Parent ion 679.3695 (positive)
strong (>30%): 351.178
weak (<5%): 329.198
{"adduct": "[2M+Na]+", "formula": "C18H24N4O2", "instrument": "Bruker timsTOF Pro 2", "collision_energy": "40 eV", "ccs": "260.8"}
